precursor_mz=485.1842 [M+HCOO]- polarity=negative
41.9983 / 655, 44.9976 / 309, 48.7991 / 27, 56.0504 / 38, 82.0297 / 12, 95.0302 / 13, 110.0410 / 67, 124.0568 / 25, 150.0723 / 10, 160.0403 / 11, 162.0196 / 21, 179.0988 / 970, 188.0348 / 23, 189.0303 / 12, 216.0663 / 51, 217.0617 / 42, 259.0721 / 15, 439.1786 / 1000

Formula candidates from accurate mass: C23H25FN4O4 (0.0 ppm), C13H31F3N6O3S2 (+2.0 ppm), C17H26FN8O3P (+2.4 ppm), C12H27F3N6O8 (+4.0 ppm), C13H32ClF2N6O4P (-4.4 ppm); 88 CHNOPSFCl formulas within 5 ppm
Formula: C23H25FN4O4
Annotate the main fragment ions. 439.1786 C23H24FN4O4-; 217.0617 C11H9N2O3-; 216.0663 C12H10NO3-; 179.0988 C10H12FN2-; 110.0410 C6H5FN-; 56.0504 C3H6N-; 41.9983 CNO-
SMILES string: c12ccc(N3CC(NC(=O)N4CCN(c5ccc(F)cc5)CC4)CC3=O)cc1OCCO2
Instrument: Orbitrap ID-X, MSn scans merged into one pseudo-MS2
Which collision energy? NCE 15/20/40/60 merged
